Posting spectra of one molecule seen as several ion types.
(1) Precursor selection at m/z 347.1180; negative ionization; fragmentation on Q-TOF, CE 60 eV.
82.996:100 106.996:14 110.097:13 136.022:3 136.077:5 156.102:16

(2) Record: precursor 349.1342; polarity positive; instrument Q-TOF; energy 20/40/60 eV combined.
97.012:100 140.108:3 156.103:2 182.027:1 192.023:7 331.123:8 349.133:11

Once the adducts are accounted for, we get 348.1253 from 347.1180 as [M-H]-; 348.1269 from 349.1342 as [M+H]+.
formula: C16H20N4O3S
fragments: from the [M+H]+ precursor, 331.123 C16H19N4O2S+; 192.023 C8H6N3OS+; 97.012 C5H5S+
smiles: O=C(O)CCC1CCCCN1C(=O)c1cn(Cc2cccs2)nn1
